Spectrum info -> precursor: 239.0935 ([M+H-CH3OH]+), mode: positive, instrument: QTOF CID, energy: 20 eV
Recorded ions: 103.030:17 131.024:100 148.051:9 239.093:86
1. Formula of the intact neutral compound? C14H14N4O2
2. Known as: 5-[3-(1-methoxycyclopentyl)-1,2,4-oxadiazol-5-yl]pyridine-2-carbonitrile
3. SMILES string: COC1(c2noc(-c3ccc(C#N)nc3)n2)CCCC1
